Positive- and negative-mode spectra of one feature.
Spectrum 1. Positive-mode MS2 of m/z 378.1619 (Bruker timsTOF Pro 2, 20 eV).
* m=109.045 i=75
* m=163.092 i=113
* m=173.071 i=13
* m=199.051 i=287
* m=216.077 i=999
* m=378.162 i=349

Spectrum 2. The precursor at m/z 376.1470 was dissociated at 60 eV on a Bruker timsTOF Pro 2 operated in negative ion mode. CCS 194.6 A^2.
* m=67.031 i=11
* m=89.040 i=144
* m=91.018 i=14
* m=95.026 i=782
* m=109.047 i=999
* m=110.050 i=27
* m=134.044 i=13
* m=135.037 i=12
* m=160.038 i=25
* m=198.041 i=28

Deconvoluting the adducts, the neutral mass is 377.1546 from 378.1619 as [M+H]+, 377.1543 from 376.1470 as [M-H]-.
{"formula": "C22H20FN3O2", "smiles": "O=C(NC1(Cc2cccc(F)c2)CCC1)c1cccc(Oc2cnccn2)c1"}
